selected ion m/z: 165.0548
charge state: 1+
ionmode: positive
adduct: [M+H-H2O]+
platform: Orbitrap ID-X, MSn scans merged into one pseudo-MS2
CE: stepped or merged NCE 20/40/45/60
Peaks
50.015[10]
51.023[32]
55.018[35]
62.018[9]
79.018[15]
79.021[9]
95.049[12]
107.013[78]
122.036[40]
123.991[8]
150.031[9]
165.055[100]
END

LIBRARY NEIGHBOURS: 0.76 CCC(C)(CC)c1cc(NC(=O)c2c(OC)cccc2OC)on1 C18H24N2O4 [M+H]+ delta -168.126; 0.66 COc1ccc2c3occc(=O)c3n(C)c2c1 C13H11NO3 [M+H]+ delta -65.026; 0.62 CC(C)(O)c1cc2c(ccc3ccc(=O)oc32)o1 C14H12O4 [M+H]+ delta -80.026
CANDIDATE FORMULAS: C9H10O4 (+1.0 ppm), C7H12F2OS (+2.2 ppm)
FORMULA: C9H10O4
PRECURSOR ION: C9H9O3+
CLASS: Benzenoids > Benzene and substituted derivatives > Benzoic acids and derivatives
NP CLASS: Shikimates and Phenylpropanoids > Phenolic acids (C6-C1) > Simple phenolic acids
NAME: 2,6-DIMETHOXYBENZOIC ACID
SMILES: COc1cccc(OC)c1C(=O)O
REPORTED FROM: Molineria capitulata, Curculigo orchioides
